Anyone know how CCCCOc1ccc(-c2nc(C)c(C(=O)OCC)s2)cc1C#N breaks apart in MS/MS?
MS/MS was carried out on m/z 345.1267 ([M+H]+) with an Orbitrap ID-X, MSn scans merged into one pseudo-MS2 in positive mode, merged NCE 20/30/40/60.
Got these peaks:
[44.979, 28], [56.049, 5], [70.995, 7], [73.010, 16], [145.039, 12], [209.048, 9], [217.043, 23] = C11H9N2OS+, [261.033, 100] = C12H9N2O3S+, [289.064, 38] = C14H13N2O3S+, [345.126, 33] = C18H21N2O3S+
